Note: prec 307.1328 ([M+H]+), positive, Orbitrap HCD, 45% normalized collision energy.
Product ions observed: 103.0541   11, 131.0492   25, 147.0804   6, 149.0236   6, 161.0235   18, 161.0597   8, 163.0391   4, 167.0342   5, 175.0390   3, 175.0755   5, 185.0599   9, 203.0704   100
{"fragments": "203.0704 C12H11O3+; 185.0599 C12H9O2+; 161.0235 C9H5O3+; 131.0492 C9H7O+; 103.0541 C8H7+", "formula": "C20H18O3", "smiles": "c12ccc(C(=O)C=Cc3ccccc3)c(O)c1C=CC(C)(C)O2", "name": "lonchocarpin", "main_family": "Fabaceae"}
